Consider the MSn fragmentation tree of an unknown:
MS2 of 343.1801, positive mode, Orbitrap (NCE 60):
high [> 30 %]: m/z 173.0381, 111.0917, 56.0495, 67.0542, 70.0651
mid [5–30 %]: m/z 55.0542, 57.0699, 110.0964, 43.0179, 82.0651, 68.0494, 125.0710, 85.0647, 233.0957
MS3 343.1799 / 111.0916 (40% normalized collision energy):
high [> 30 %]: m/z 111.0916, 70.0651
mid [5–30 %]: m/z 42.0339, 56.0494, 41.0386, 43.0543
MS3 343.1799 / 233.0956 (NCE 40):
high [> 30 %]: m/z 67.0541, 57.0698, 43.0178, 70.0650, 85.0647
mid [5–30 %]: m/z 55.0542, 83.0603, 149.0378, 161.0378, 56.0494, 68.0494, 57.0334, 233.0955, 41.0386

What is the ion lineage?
C15H27N4O3S+, minus C9H16N2O3S gives C6H11N2+
C15H27N4O3S+, minus C6H10N2 gives C9H17N2O3S+
- Which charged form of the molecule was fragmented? [M+H]+
- Molecular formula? C15H26N4O3S
- Give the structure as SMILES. Cc1nn(C)c(C)c1S(=O)(=O)NC1CCN(C2CCOCC2)C1
